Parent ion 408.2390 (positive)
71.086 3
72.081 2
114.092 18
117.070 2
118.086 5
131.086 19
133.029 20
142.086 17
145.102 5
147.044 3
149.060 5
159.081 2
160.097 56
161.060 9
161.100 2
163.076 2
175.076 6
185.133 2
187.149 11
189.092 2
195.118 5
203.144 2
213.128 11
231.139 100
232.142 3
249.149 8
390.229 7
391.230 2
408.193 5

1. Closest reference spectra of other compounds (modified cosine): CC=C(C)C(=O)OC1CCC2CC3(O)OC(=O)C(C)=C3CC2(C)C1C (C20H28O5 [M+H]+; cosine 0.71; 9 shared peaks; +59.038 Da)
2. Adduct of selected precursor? [M+H]+
3. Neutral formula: C22H33NO6
4. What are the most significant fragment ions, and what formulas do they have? 231.139 C15H19O2+, 213.128 C15H17O+, 187.149 C14H19+, 160.097 C7H14NO3+, 142.086 C7H12NO2+, 133.029 C8H5O2+, 131.086 C10H11+, 114.092 C6H12NO+
5. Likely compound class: Organoheterocyclic compounds > Naphthofurans
6. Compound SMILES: CC(=O)NC(C(=O)OC1CCC(C)(C)C2CC=C3C(=O)OCC3(O)C12C)C(C)C
7. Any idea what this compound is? Berkedrimane B
8. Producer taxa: Penicillium solitum
9. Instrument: Orbitrap ID-X
10. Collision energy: 20% (normalized)
